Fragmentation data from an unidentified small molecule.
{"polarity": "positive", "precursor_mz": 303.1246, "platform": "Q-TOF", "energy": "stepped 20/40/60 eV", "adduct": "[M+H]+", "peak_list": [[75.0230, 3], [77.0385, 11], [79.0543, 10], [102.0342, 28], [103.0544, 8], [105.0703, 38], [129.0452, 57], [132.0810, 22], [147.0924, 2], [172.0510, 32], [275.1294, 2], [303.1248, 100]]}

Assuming [M+H]+, subtracting the adduct gives 303.1246 - 1.0073 = 302.1173 Da for the neutral.
Filtering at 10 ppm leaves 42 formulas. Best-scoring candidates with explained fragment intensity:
C18H14N4O +1.9 ppm, 100%
C15H15FN4O2 -1.9 ppm, 99%
C8H12F2N10O +3.2 ppm, 100%
C15H18N4OS -9.3 ppm, 99%
Tie-break: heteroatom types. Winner C18H14N4O (+1.9 ppm, RDBE 14); runner-up C8H12F2N10O needs more element kinds.
Main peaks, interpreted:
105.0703 C8H9+, loss of C10H6N4O
103.0544 C8H7+, loss of C10H8N4O
77.0385 C6H5+, loss of C12H10N4O; phenyl
Which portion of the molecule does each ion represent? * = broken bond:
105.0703 *c1ccc(C)c(C)c1
103.0544 *c1ccc(C)c(C)c1
Compound: 3-(3,4-dimethylphenyl)-2H-[1,2,4]triazino[2,3-c]quinazolin-2-one. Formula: C18H14N4O. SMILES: c1cccc2c1ncn1nc(-c3ccc(C)c(C)c3)c(=O)nc21.
